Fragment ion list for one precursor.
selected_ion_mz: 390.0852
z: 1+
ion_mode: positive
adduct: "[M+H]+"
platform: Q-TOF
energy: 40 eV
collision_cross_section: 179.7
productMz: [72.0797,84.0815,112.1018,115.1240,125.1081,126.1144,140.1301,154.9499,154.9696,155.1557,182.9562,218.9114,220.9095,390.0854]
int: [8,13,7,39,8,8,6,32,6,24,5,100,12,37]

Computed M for [M+H]+: 390.0852 - 1.0073 = 389.0779
Elemental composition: C15H24BrN3O2S, +1.7 ppm, RDBE 5.
Major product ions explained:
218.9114 C6H4BrO2S+, loss of C9H21N3
155.1557 C9H19N2+, loss of C6H6BrNO2S
154.9499 C6H4Br+, loss of C9H21N3O2S
125.1081 C7H13N2+, loss of C8H12BrNO2S
115.1240 C6H15N2+, loss of C9H10BrNO2S
84.0815 C5H10N+, loss of C10H15BrN2O2S
72.0797 C4H10N+, loss of C11H15BrN2O2S
Taken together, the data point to N1(CC)CCN(C(C)CNS(=O)(=O)c2ccc(Br)cc2)CC1 (C15H24BrN3O2S).
